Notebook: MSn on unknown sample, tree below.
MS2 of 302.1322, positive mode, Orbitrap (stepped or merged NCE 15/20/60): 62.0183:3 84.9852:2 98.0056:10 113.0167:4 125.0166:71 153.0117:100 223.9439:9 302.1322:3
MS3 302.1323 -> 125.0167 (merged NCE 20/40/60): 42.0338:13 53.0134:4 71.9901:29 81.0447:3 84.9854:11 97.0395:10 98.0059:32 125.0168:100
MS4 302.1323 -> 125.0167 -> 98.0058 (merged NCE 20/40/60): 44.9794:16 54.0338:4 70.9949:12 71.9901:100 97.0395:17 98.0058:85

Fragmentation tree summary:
C16H20N3OS+ -(C11H15NO)-> C5H5N2S+ -(CHN)-> C4H4NS+
1. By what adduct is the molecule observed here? [M+H]+
2. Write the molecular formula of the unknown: C16H19N3OS
3. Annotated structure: CCC(C)c1ccc(NC(=O)CSc2ncccn2)cc1
